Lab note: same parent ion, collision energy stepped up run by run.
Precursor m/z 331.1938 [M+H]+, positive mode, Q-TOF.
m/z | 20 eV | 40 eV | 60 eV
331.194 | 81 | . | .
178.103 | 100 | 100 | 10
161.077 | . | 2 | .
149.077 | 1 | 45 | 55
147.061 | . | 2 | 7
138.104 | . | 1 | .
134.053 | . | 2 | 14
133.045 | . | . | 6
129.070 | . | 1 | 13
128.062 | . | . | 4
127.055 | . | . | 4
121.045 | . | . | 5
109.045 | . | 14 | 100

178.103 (C11H13FN+) rules the low-energy spectrum, and 109.045 (C7H6F+) rules the high-energy one.
Give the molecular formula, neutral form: C18H23FN4O. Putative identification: 2-[3-(3-fluorophenyl)pyrrolidin-1-yl]-N-(1,3,5-trimethyl-1H-pyrazol-4-yl)acetamide. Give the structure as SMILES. Cc1nn(C)c(C)c1NC(=O)CN1CCC(c2cccc(F)c2)C1.
